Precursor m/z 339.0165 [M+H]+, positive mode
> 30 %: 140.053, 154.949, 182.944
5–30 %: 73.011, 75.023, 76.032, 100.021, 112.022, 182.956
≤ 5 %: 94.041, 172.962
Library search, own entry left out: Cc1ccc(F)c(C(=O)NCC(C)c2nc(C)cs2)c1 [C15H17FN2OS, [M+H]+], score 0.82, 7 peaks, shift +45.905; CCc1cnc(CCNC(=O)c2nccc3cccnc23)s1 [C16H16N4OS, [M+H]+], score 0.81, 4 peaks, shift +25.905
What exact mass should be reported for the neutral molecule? 338.0088
Neutral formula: C14H15BrN2OS
Compound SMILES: C(=O)(NCC(C)c1nc(C)cs1)c1ccccc1Br
Proposed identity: 2-bromo-N-[2-(4-methyl-1,3-thiazol-2-yl)propyl]benzamide
Instrument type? Bruker timsTOF Pro 2
Which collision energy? 60 eV
CCS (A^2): 164.3
